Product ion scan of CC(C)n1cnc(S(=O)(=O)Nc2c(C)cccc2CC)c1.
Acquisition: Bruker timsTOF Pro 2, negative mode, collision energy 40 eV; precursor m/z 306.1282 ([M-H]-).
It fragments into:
65.016: 13 (C3HN2-), 109.077: 100 (C6H9N2-), 173.038: 49 (C6H9N2O2S-), 173.042: 37
